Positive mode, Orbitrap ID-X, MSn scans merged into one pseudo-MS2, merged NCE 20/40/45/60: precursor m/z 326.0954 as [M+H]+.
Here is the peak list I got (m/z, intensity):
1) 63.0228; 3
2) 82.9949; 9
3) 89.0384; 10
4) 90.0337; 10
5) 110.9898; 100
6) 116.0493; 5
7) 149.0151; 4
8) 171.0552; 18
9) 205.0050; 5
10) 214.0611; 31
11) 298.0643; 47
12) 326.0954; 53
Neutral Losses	C2H4 (ethylene) to 298.0643
Formula	C17H15N3O2S
Smiles	CCOc1ccc(-c2cccc(NC(=O)c3cccs3)c2)nn1
